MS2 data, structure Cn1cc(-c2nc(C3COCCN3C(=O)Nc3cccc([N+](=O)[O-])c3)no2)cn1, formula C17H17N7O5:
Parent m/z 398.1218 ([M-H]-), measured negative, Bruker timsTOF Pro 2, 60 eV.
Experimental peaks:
81.0458:59[C4H5N2-] 106.0410:36[C5H4N3-] 118.0277:3 122.0359:9[C5H4N3O-] 124.0499:15[C5H6N3O-] 149.0476:100[C6H5N4O-] 186.0343:3
CCS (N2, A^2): 197.3
